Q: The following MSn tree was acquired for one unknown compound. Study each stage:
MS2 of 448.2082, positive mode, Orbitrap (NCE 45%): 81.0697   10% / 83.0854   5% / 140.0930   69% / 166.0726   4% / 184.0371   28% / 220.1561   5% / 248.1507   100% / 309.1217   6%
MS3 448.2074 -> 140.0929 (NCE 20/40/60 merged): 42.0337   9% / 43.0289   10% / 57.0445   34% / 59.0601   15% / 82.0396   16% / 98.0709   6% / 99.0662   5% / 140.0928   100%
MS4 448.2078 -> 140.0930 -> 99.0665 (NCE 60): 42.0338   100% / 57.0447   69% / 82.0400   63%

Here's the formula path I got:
C21H25F3N7O+ -(C16H15F3N2O)-> C5H10N5+ -(C2H3N)-> C3H7N4+
Question: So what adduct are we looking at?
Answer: [M+H]+
Question: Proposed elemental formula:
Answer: C21H24F3N7O
Question: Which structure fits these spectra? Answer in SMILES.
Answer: CNc1nc(C)nc(NC2CCCC(C(=O)NCc3ccc(C#N)cc3C(F)(F)F)C2)n1
